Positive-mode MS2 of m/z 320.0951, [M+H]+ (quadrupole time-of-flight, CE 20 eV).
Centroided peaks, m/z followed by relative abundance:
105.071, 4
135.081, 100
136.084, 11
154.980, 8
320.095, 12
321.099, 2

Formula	C16H17NO4S
Smiles	N(C)(CCc1ccccc1OC)C(=O)c1ccc(C(=O)O)s1
